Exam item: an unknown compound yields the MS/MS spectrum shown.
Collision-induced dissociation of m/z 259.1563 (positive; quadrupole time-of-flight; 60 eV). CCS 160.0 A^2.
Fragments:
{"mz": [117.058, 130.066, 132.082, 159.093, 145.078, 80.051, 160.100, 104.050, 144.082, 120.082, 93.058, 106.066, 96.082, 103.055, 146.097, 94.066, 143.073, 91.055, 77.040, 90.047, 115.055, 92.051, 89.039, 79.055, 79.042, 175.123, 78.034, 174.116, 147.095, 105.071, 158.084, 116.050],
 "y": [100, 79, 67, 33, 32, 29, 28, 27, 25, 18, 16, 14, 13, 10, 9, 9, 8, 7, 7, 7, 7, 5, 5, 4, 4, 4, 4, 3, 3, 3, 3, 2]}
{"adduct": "[M+H]+", "precursor_ion": "C14H19N4O+", "fragments": "160.100 C10H12N2+, 159.093 C10H11N2+, 145.078 C9H9N2+, 132.082 C9H10N+, 130.066 C9H8N+, 117.058 C8H7N+, 104.050 C7H6N+, 80.051 C5H6N+", "formula": "C14H18N4O", "rdbe": "8", "groups": "tertiary amine, pyridine, piperidine", "name": "4-{1-[(5-methyl-1,3,4-oxadiazol-2-yl)methyl]piperidin-4-yl}pyridine", "smiles": "Cc1nnc(CN2CCC(c3ccncc3)CC2)o1"}
